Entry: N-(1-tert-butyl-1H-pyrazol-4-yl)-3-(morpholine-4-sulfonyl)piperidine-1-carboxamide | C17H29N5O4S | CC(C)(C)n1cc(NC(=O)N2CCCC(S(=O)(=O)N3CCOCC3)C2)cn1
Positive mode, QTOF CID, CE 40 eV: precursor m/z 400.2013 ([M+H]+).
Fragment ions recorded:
84.0813 999 C5H10N+
197.1289 661
193.1086 657 C9H13N4O+
257.0708 396
114.0554 165
110.0605 152 C6H8NO+
110.0354 127 C4H4N3O+
261.0911 108 C10H17N2O4S+
112.0762 66 C6H10NO+
169.1336 46
88.0762 24 C4H10NO+
139.0618 22 C5H7N4O+
100.0761 22 C5H10NO+
98.0603 21 C5H8NO+
CCS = 198.1
